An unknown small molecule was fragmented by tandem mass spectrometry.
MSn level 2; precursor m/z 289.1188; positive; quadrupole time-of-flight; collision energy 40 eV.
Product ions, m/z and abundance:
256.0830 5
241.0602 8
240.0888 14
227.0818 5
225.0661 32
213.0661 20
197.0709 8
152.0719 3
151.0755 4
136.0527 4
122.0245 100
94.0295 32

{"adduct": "[M+H]+", "formula": "C15H16N2O4", "smiles": "COc1cc(C)c(NC(=O)c2cccnc2O)cc1OC", "name": "N-(4,5-dimethoxy-2-methylphenyl)-2-hydroxypyridine-3-carboxamide"}
